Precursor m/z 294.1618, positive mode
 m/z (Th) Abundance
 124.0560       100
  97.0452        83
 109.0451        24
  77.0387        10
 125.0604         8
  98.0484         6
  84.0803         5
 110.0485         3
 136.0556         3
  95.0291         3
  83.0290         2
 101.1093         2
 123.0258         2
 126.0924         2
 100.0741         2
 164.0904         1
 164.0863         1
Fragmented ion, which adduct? [M+H]+
Candidate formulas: C15H20FN3O2 (+1.9 ppm), C13H25FNO3P (-3.7 ppm), C14H25ClFNO2 (-4.3 ppm), C8H17F2N9O (+7.2 ppm); 14 CHNOPSFCl formulas within 10 ppm
Q: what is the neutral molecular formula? C15H20FN3O2
Key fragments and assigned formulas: 124.0560 C7H7FN+, 109.0451 C7H6F+, 97.0452 C6H6F+
The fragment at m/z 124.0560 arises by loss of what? C8H14N2O2
Index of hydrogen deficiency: 7
In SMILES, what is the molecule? CC(=O)N1CCCN(C(C(N)=O)c2ccc(F)cc2)CC1
Which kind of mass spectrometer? Bruker timsTOF Pro 2
Energy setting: 60 eV
CCS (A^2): 164.3
